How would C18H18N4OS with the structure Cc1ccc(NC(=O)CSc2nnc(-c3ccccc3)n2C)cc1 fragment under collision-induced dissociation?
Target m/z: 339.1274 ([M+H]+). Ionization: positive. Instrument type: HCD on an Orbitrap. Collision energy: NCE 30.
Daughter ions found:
103.0541:5
105.0335:3 <C7H5O+>
131.0603:8
159.0552:18
190.0434:2 <C9H8N3S+>
192.0590:4 <C9H10N3S+>
204.0591:4 <C10H10N3S+>
232.0541:100 <C11H10N3OS+>
321.1169:2 <C18H17N4S+>
339.1274:5 <C18H19N4OS+>
